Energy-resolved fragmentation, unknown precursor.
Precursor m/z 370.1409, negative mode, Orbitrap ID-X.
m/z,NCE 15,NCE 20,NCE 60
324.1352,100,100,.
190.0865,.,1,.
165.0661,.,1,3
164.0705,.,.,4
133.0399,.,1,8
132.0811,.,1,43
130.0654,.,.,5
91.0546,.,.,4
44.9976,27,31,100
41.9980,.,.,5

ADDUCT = [M+HCOO]-
FORMULA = C18H19N3O3
SMILES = C1(C(=O)NCc2ccccn2)COCC(=O)N1Cc1ccccc1
